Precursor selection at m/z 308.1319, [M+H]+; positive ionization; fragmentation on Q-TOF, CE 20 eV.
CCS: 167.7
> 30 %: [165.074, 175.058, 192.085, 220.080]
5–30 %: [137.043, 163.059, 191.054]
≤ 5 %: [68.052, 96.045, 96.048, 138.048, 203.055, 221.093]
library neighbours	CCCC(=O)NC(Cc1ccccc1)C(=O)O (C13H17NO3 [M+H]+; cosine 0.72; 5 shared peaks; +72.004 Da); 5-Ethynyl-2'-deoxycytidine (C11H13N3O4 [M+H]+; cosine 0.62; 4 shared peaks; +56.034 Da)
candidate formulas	C16H21NO3S (+1.3 ppm), C8H20ClF2N5O3 (+7.7 ppm), C13H25NO3S2 (-9.6 ppm); 32 CHNOPSFCl formulas within 10 ppm
formula	C16H21NO3S
rdbe	7
smiles	CCCC(=O)OCc1cccc(SC2CCN(C)C2=O)c1
